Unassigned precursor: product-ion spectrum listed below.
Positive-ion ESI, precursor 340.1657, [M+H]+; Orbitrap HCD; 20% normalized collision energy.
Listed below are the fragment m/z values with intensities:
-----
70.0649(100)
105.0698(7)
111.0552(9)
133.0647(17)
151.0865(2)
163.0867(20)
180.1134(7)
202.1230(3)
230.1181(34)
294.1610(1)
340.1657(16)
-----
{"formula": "C19H21N3O3", "smiles": "Cc1ccc(OC2CCN(C(=O)C3Cc4ccccc4CO3)C2)nn1"}
